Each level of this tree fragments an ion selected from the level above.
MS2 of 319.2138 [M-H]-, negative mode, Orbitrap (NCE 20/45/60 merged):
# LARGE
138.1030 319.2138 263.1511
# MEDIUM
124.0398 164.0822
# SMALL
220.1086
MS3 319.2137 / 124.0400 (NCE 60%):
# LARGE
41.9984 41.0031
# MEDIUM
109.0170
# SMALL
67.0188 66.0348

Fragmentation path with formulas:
C17H27N4O2-, minus C11H21N3 gives C6H6NO2-
FORMULA: C17H28N4O2
SMILES: C(C)(C)(C)c1cc(NC(=O)C2CC(=O)N(C)C2)n(C(C)(C)C)n1
